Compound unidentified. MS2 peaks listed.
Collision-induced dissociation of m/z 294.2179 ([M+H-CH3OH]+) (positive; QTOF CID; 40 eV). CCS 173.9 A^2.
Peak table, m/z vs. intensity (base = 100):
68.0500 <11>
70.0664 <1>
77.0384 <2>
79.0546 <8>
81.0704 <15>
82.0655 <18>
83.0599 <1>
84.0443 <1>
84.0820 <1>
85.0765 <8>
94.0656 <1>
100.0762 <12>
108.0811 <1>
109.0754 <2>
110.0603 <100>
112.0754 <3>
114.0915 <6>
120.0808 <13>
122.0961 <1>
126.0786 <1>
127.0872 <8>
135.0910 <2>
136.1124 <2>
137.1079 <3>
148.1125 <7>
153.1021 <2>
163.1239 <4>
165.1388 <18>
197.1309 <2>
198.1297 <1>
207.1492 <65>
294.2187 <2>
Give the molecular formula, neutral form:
C17H31N3O3
Report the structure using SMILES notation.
COC1CCC(NC2CC(=O)N(CCN3CCOCC3)C2)CC1
Compound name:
4-[(4-methoxycyclohexyl)amino]-1-[2-(morpholin-4-yl)ethyl]pyrrolidin-2-one
